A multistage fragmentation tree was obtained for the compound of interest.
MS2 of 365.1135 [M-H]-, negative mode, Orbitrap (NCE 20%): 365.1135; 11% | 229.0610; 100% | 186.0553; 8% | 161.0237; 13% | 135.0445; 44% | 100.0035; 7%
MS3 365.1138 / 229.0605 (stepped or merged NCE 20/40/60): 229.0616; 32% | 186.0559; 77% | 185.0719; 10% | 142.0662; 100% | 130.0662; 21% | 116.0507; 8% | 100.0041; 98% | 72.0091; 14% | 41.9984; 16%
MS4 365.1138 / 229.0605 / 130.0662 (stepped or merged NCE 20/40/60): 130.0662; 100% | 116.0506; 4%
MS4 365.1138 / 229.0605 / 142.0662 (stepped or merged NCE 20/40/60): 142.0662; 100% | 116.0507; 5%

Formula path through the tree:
C20H17N2O5-, minus C8H8O2 gives C12H9N2O3-, minus C3HNO3 gives C9H8N-
C20H17N2O5-, minus C8H8O2 gives C12H9N2O3-, minus C2HNO3 gives C10H8N-
formula: C20H18N2O5
class: Carboxylic acids and derivatives
smiles: c1cccc2c(CC(NC(=O)C=Cc3ccc(O)c(O)c3)C(=O)O)c[nH]c12
name: N-Caffeoyltryptophan
reported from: Coffea canephora
